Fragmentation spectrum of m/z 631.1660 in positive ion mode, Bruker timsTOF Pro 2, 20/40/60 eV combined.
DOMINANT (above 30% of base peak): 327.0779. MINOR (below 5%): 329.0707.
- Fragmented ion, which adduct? [2M+Na]+
- What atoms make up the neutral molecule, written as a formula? C15H16N2O3S
- Determine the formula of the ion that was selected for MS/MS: C30H32N4NaO6S2+
